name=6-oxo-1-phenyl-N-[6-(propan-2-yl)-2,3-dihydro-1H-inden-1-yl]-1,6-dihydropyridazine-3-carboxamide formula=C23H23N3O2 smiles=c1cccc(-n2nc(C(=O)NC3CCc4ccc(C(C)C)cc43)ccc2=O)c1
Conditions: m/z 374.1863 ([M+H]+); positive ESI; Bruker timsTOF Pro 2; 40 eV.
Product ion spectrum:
high | 115.055 [C9H7+] 117.071 [C9H9+] 159.118 [C12H15+] 199.051 [C11H7N2O2+] 216.078 [C11H10N3O2+]
mid | 77.039 [C6H5+] 105.046 171.056 [C10H7N2O+] 173.072 [C10H9N2O+]
low | 128.051 [C9H6N+] 145.077 [C9H9N2+] 146.061 174.128 [C12H16N+] 200.108 [C13H14NO+] 374.186 [C23H24N3O2+]
CCS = 200.3
